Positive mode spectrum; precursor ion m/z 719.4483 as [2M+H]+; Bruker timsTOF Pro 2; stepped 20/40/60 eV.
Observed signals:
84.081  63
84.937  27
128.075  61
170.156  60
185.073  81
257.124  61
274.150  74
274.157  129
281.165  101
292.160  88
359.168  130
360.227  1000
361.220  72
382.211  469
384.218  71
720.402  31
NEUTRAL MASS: 359.2209
FORMULA: C20H29N3O3
FRAGMENTS: 360.227 C20H30N3O3+, 281.165 C18H21N2O+, 274.157 C15H20N3O2+, 170.156 C10H20NO+, 84.081 C5H10N+
SMILES: NC(=O)c1cccc(CCNC(=O)N2CCC(OC3CCCC3)CC2)c1
